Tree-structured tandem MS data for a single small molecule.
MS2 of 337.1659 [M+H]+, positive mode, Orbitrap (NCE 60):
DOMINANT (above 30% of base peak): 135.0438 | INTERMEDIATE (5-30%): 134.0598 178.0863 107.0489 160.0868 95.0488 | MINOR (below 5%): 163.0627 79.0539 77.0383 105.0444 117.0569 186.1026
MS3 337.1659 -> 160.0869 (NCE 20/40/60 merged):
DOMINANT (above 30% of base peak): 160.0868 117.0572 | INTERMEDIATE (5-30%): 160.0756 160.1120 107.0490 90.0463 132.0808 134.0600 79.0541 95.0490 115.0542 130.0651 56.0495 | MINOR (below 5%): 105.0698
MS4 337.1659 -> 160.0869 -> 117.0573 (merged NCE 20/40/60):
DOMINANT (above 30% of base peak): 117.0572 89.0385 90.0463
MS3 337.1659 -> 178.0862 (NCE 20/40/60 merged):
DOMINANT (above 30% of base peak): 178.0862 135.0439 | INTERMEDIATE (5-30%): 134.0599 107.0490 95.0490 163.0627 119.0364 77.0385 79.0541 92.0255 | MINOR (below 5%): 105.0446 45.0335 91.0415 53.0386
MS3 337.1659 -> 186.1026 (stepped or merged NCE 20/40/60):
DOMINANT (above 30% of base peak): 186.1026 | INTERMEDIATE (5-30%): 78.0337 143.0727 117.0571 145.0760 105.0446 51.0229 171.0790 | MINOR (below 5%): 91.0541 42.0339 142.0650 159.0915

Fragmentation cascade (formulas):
C19H21N4O2+ -(C10H11NO2)-> C9H10N3+ -(CH3N2)-> C8H7N+
C19H21N4O2+ -(C9H9N3)-> C10H12NO2+
C19H21N4O2+ -(C8H9NO2)-> C11H12N3+
1. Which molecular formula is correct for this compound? C19H20N4O2
2. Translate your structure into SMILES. COc1ccccc1C(=O)NCCn1nc(-c2cccnc2)cc1C
